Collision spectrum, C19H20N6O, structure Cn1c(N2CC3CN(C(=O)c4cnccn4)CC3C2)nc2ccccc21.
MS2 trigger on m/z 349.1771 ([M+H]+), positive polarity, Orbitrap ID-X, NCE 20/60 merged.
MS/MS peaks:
| m/z | rel. int. |
|---|---|
| 94.0649 | 43 |
| 97.0395 | 88 |
| 125.0344 | 43 |
| 148.0867 | 67 |
| 160.0867 | 180 |
| 174.1026 | 21 |
| 198.1023 | 64 |
| 212.1183 | 20 |
| 227.1290 | 28 |
| 349.1767 | 999 |
